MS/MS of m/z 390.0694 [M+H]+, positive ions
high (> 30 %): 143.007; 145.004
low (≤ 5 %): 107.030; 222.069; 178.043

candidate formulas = C15H17ClFN3O4S (+2.3 ppm), C9H17Cl2F4N5O3 (-6.0 ppm), C18H13F2N3O3S (-6.3 ppm), C13H11N9O4S (-8.6 ppm); 186 CHNOPSFCl formulas within 10 ppm
formula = C15H17ClFN3O4S
precursor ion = C15H18ClFN3O4S+
smiles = Cc1noc(C2CCC(CNS(=O)(=O)Cc3ccc(F)c(Cl)c3)O2)n1
instrument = Bruker timsTOF Pro 2
collision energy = 40 eV
ccs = 181.2
